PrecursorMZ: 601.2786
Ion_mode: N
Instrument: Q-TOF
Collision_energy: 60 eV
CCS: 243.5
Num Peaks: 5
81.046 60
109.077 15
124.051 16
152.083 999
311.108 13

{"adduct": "[2M-H]-", "formula": "C16H19N3O3", "fragments": "152.083 C7H10N3O-; 81.046 C4H5N2-", "name": "2-(4-{[(1-ethyl-3-methyl-1H-pyrazol-5-yl)formamido]methyl}phenyl)acetic acid", "smiles": "CCn1nc(C)cc1C(=O)NCc1ccc(CC(=O)O)cc1"}
